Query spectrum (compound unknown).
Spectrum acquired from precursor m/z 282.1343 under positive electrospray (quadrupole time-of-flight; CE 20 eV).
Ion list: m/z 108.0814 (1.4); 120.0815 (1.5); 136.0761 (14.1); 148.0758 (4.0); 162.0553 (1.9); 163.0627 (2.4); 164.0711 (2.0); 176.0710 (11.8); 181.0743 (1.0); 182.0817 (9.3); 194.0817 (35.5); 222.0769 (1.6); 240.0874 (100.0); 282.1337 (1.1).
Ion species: [M+H]+
How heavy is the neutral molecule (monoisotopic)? 281.1263
Assign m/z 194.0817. C10H12NO3+
State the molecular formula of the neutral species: C14H19NO5
Which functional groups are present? carboxylic acid, amide, benzene ring
Which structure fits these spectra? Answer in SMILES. Cc1cc(OCC(=O)O)ccc1NC(=O)COC(C)C
